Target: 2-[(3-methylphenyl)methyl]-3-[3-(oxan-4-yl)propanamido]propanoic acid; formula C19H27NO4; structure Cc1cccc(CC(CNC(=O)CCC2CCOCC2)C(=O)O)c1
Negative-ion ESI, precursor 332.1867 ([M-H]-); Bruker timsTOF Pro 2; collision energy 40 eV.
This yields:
192.1029   46 [C11H14NO2-]
163.0754   6 [C10H11O2-]
156.1029   100 [C8H14NO2-]
138.0927   7 [C8H12NO-]
131.0856   13 [C10H11-]
126.0925   11 [C7H12NO-]
95.0870   13 [C7H11-]
